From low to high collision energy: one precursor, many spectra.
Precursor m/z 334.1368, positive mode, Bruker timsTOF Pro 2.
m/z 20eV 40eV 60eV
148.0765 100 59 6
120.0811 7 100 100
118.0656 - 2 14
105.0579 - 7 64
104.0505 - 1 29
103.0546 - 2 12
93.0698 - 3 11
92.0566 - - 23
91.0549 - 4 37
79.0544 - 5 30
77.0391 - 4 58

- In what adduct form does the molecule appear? [M+H]+
- Main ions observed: 120.0811 C8H10N+, 118.0656 C8H8N+, 103.0546 C8H7+, 79.0544 C6H7+, 77.0391 C6H5+
- What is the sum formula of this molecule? C17H17F2N3O2
- Molecular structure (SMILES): CC(=O)Nc1cc(F)c(F)cc1NC(=O)c1cccc(N(C)C)c1
